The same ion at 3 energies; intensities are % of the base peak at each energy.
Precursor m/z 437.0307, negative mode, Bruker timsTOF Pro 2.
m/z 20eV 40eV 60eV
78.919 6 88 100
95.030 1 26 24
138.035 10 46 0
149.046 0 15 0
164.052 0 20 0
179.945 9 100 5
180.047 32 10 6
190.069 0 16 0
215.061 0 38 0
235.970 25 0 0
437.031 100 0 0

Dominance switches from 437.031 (C19H16BrF2N2O3-) to 78.919 (Br-) across the collision energy range.
Adduct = [M-H]-
Formula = C19H17BrF2N2O3
Name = N-[(5-bromo-2-fluorophenyl)methyl]-1-(4-fluorobenzoyl)-4-hydroxypyrrolidine-2-carboxamide
Smiles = O=C(NCc1cc(Br)ccc1F)C1CC(O)CN1C(=O)c1ccc(F)cc1
